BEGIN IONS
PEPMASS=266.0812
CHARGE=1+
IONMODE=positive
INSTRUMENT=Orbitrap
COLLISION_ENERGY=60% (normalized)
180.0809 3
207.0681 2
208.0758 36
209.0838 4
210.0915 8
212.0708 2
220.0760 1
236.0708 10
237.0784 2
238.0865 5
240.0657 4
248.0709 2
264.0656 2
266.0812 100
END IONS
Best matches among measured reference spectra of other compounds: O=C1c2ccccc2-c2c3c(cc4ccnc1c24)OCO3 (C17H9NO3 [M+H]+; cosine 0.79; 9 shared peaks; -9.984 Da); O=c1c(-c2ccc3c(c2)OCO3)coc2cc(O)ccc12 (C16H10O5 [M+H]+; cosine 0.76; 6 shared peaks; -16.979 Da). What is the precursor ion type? [M]+. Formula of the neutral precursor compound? C16H12NO3+. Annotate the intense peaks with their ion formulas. 240.0657 C14H10NO3+, 238.0865 C15H12NO2+, 236.0708 C15H10NO2+, 210.0915 C14H12NO+, 209.0838 C14H11NO+, 208.0758 C14H10NO+, 180.0809 C13H10N+. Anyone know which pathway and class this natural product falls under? Alkaloids; Tyrosine alkaloids; Protoberberine alkaloids. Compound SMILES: Oc1cc2c3c(c1)c1cc4c(cc1c[n+]3CC2)OCO4. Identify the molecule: Ungeremine. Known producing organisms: Crinum asiaticum, Pancratium maritimum, among others.
